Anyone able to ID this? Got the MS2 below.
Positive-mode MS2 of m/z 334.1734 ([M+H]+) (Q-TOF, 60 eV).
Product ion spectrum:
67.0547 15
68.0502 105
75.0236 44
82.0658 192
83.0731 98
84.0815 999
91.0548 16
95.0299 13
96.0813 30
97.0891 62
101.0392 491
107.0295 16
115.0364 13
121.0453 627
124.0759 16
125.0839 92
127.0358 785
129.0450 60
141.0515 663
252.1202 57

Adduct [M+H]+ -> M = 334.1734 - 1.0073 = 333.1661 Da
Of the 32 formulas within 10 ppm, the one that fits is C18H21F2N3O (+2.6 ppm, RDBE 9).
Diagnostic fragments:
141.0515 C8H7F2+, loss of C10H15N3O
127.0358 C7H5F2+, loss of C11H17N3O
121.0453 C8H6F+, loss of C10H16FN3O
84.0815 C5H10N+, loss of C13H12F2N2O
83.0731 C5H9N+, loss of C13H13F2N2O
82.0658 C5H8N+, loss of C13H14F2N2O
68.0502 C4H6N+, loss of C14H16F2N2O
Q: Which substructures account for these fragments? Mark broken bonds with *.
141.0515 *CCc1cc(F)ccc1F
127.0358 *Cc1cc(F)ccc1F
84.0815 *CC1CCCN1*
83.0731 *CC1CCCN1*
Final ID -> C(=O)(CCc1cc(F)ccc1F)N1CCCC1Cn1ccnc1C | C18H21F2N3O
